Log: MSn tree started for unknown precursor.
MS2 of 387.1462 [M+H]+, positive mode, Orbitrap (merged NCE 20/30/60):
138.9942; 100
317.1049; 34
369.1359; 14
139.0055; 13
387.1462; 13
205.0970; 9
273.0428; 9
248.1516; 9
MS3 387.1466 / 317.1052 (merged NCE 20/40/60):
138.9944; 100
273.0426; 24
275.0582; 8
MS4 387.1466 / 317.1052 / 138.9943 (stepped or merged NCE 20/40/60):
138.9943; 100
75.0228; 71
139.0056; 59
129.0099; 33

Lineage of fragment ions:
C21H24ClN2O3+, minus C4H6O gives C17H18ClN2O2+, minus C10H14N2O gives C7H4ClO+
Neutral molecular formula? C21H23ClN2O3
Assigned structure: CCCN1C(=O)C(C)(C)COc2ccc(NC(=O)c3ccc(Cl)cc3)cc21
